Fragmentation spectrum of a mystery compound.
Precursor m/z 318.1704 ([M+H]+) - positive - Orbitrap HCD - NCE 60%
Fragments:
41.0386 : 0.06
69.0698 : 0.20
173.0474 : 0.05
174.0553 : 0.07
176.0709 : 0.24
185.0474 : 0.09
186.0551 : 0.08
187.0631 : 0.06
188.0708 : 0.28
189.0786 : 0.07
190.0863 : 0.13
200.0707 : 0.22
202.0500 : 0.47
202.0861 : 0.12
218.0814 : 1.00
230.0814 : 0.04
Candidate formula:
C18H23NO4
Proposed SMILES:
COc1c2c(nc3occc13)C(CC=C(C)C)(OC)C(O)CC2
What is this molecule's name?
Haplophyllidine
